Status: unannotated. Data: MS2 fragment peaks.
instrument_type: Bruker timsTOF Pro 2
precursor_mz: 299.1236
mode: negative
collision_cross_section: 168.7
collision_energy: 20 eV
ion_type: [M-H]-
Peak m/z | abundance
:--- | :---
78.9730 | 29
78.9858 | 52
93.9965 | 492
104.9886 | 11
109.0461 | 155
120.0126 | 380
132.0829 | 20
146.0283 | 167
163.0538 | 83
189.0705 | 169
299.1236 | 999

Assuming [M-H]-, subtracting the adduct gives 299.1236 + 1.0073 = 300.1309 Da for the neutral.
Even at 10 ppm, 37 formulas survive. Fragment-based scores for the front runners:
C14H21FN2O2S +0.3 ppm, 100%
C9H16F4N6O -4.3 ppm, 94%
C7H18F2N8OS +5.5 ppm, 95%
C9H24N4O3S2 +6.3 ppm, 99%
C14H18F2N2O3 +7.8 ppm, 95%
Final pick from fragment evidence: C14H21FN2O2S, at +0.3 ppm, RDBE 5.
Formulas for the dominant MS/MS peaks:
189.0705 C7H13N2O2S-, loss of C7H7F
163.0538 C5H11N2O2S-, loss of C9H9F
146.0283 C5H8NO2S-, loss of C9H12FN
120.0126 C3H6NO2S-, loss of C11H14FN
109.0461 C7H6F-, loss of C7H14N2O2S
93.9965 CH4NO2S-, loss of C13H16FN
78.9858 CH3O2S-, loss of C13H17FN2
Interpreted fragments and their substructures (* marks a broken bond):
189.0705 *C(C)NC1CC(NS(C)(=O)=O)C1
163.0538 *NC1CC(NS(C)(=O)=O)C1
146.0283 *C1CC(NS(C)(=O)=O)C1
109.0461 *Cc1ccccc1F
Identified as CC(Cc1ccccc1F)NC1CC(NS(C)(=O)=O)C1 (molecular formula C14H21FN2O2S).
